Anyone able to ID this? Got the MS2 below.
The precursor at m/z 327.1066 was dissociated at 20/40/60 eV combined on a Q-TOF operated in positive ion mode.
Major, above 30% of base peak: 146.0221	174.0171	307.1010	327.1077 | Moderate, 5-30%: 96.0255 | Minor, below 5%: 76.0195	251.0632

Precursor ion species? [M+H]+
What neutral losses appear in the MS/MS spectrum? FH (hydrogen fluoride) to 307.1010
Predicted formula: C14H13F3N4O2
What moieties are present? amide; pyridine; pyrrolidine; trifluoromethyl
What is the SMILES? Cc1noc(C2CCN(C(=O)c3cccnc3C(F)(F)F)C2)n1
